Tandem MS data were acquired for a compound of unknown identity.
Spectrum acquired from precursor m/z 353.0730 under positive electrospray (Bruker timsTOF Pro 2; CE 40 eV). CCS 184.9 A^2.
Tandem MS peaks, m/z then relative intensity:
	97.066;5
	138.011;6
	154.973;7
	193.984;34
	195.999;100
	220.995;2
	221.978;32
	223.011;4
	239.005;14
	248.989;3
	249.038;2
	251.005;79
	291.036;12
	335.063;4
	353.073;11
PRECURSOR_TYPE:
[M+H]+
Monoisotopic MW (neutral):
352.0648
Formula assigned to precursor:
C16H18ClN2O3S+
Identify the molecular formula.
C16H17ClN2O3S
Determine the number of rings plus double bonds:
9
Translate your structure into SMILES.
CC1OCCC1(O)CNC(=O)c1cnc(-c2ccccc2Cl)s1
